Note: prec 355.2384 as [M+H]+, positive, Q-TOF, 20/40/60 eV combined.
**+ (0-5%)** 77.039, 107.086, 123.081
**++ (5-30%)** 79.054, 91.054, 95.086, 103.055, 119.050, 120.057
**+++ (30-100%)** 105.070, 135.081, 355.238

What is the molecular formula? C22H30N2O2. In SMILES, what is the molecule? C12CCC(C(=O)NC3C4CC3N(Cc3ccc(COC)cc3)C4)(CC1)C2.
